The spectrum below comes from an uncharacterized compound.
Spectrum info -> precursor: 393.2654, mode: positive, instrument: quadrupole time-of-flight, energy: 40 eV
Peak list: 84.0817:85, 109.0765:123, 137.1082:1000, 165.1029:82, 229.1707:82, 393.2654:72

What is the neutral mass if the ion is [M+H]+? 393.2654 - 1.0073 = 392.2581 Da.
We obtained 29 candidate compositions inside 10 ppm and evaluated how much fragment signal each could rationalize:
C24H32N4O +1.3 ppm, 94%
C21H33FN4O2 -1.6 ppm, 94%
C14H30F2N10O +2.3 ppm, 94%
C22H37N2O2P -2.9 ppm, 94%
C23H37ClN2O -3.4 ppm, 94%
Coverage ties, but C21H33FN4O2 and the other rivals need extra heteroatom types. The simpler C24H32N4O is right (+1.3 ppm; RDBE 11).
Sub-formulas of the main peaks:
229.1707 C15H21N2+, loss of C9H12N2O
165.1029 C9H13N2O+, loss of C15H20N2
137.1082 C8H13N2+, loss of C16H20N2O
109.0765 C6H9N2+, loss of C18H24N2O
84.0817 C5H10N+, loss of C19H23N3O; tetrahydropyridinium (piperidine type)
Suggested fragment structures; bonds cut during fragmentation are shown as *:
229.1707 *N1CCC(c2c[nH]c3c(CC)cccc23)CC1
165.1029 *C(=O)Cc1c(C)nn(CC)c1C
137.1082 *Cc1c(C)nn(CC)c1C
84.0817 *C1CCN(*)CC1
The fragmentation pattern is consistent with CCc1cccc2c(C3CCN(C(=O)Cc4c(C)nn(CC)c4C)CC3)c[nH]c12, formula C24H32N4O.
